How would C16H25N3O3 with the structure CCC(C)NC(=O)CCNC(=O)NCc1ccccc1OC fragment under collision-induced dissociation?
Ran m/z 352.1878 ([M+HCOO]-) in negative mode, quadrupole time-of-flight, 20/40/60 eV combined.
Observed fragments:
126.093 100
179.082 100
306.182 75
143.120 49
114.094 27
114.053 4
Ion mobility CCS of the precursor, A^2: 185.0
